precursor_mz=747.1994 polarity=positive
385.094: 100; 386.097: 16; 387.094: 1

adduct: [2M+Na]+
formula: C16H18N4O4S
instrument: Bruker timsTOF Pro 2
collision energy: 20 eV
ccs: 249.5
